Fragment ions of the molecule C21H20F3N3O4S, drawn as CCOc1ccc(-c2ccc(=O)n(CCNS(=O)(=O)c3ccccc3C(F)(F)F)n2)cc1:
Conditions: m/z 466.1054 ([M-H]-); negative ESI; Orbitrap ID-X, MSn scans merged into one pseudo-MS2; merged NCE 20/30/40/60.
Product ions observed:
peaks = [(41.003, 11), (49.008, 5), (88.032, 13), (116.027, 44), (117.035, 74), (118.030, 3), (130.042, 8), (133.029, 4), (145.029, 7), (158.037, 45), (172.040, 17, "C10H6NO2-"), (186.043, 100, "C10H6N2O2-"), (215.083, 64, "C12H11N2O2-"), (229.099, 3, "C13H13N2O2-"), (466.106, 8, "C21H19F3N3O4S-")]
